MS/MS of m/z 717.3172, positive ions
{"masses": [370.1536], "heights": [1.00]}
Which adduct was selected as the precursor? [2M+Na]+. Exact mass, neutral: 347.1634. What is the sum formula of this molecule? C21H21N3O2. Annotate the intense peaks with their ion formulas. 370.1536 C21H21N3NaO2+. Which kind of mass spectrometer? Bruker timsTOF Pro 2. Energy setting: 40 eV. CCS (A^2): 259.7.
